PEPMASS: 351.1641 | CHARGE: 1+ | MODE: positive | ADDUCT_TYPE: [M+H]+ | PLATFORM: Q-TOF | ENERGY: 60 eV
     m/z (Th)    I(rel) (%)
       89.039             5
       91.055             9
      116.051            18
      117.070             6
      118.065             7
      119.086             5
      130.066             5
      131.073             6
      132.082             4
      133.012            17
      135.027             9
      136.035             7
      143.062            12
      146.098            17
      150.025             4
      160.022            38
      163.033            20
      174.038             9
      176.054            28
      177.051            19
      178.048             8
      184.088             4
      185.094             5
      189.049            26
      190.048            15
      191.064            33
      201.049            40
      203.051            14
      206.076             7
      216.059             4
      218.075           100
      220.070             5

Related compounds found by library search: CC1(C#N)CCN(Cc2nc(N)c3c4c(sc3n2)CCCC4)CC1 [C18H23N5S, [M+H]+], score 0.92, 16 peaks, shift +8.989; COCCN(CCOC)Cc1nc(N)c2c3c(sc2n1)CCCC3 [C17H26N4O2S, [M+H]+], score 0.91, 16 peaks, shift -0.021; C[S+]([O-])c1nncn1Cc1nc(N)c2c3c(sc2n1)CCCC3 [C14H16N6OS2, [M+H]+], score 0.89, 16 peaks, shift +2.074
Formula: C20H22N4S
Give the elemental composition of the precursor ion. C20H23N4S+
Structure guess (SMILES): Nc1nc(CN2CCc3ccccc3C2)nc2sc3c(c12)CCCC3
